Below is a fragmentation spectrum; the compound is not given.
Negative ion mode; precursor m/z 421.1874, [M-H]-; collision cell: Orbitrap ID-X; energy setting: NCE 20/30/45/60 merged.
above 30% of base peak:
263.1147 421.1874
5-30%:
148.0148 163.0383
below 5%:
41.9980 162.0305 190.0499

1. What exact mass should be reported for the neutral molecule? 422.1954
2. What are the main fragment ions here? 263.1147 C12H15N4O3-, 163.0383 C7H5N3O2-, 162.0305 C7H4N3O2-, 148.0148 C6H2N3O2-, 41.9980 CNO-
3. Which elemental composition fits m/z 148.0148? C6H2N3O2-
4. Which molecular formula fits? C23H26N4O4
5. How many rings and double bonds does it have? 13
6. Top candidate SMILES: COc1ccc2ccccc2c1C1NC(=O)NC2=C1C(=O)N(CCN1CCOCC1)C2
